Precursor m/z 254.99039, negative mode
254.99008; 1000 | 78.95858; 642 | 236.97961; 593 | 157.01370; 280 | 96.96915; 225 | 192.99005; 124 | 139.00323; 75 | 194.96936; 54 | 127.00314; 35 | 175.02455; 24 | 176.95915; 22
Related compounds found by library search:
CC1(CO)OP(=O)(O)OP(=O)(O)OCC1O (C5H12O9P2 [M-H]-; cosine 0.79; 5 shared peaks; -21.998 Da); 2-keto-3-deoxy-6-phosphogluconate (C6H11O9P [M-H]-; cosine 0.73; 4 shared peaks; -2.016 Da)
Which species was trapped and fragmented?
[M-H]-
Monoisotopic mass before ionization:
255.9984
Candidate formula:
C6H9O9P
Which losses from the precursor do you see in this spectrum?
H2O (water) to 236.97961; H3O4P (phosphoric acid) to 157.01370
Any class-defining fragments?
96.96915 = dihydrogen phosphate; 78.95858 = metaphosphate
Propose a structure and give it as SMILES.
OP(=O)(O)OC1=C(O)C(C(O)CO)OC1=O
What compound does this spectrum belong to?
L-Ascorbic acid 2-phosphate
Instrument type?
Orbitrap ID-X
Energy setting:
20% (normalized)
